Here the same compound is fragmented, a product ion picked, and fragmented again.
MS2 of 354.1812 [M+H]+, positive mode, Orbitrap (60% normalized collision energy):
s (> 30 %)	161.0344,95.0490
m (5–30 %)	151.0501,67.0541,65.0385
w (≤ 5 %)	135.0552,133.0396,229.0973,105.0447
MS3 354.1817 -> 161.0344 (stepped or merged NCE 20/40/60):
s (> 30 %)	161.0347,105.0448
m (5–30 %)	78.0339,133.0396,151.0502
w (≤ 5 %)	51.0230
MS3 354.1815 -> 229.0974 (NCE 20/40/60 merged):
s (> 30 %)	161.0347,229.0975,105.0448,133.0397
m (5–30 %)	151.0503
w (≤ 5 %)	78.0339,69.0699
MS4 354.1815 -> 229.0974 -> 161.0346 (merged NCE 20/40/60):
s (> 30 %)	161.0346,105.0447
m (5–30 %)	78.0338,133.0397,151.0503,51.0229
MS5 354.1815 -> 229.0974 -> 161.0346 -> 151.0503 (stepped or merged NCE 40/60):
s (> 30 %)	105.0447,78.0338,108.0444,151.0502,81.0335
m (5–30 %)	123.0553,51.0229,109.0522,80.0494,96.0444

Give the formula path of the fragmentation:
C20H24N3O3+ -(C12H19NO)-> C8H5N2O2+
C20H24N3O3+ -(C7H11NO)-> C13H13N2O2+ -(C5H8)-> C8H5N2O2+
Q: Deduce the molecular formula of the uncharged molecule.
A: C20H23N3O3
Q: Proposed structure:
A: Cc1ccoc1CN(C)C(=O)c1ccc2c(c1)[nH]c(=O)n2C1CCCC1
